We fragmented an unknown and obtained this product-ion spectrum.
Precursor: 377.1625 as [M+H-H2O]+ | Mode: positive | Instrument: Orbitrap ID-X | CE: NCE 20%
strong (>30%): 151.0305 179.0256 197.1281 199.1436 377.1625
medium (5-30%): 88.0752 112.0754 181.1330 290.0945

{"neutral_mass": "394.1659", "fragments": "199.1436 C10H19N2O2+, 197.1281 C10H17N2O2+, 179.0256 C10H8ClO+, 151.0305 C9H8Cl+, 112.0754 C6H10NO+", "formula": "C20H27ClN2O4", "rdbe": "8", "smiles": "CCC(O)(C(=O)N1CCC(C(=O)N2CCOCC2)CC1)c1cccc(Cl)c1"}
